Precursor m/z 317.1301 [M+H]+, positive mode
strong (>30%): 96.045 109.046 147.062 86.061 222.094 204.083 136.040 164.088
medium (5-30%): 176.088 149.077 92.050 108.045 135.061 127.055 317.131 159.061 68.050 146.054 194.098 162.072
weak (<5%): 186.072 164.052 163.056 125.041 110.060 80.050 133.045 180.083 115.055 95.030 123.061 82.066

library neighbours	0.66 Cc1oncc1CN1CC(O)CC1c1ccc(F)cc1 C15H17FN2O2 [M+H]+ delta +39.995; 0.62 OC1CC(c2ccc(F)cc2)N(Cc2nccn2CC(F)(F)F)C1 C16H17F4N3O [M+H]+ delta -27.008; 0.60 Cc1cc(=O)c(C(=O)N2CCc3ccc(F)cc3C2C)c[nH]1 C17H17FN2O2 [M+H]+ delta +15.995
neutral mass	316.1223
candidate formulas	C11H25ClN2O4S (+1.5 ppm), C17H17FN2O3 (+1.6 ppm), C15H19F3N2S (+2.3 ppm), C15H22FO4P (-3.6 ppm), C12H23F3N2S2 (-8.4 ppm); 52 CHNOPSFCl formulas within 10 ppm
formula	C17H17FN2O3
fragments	222.094 C12H13FNO2+; 204.083 C12H11FNO+; 176.088 C11H11FN+; 164.088 C10H11FN+; 149.077 C10H10F+; 147.062 C10H8F+; 109.046 C7H6F+; 86.061 C4H8NO+
smiles	O=C(COc1cccnc1)N1CC(O)CC1c1ccc(F)cc1
instrument	Bruker timsTOF Pro 2
collision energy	40 eV
ccs	174.3
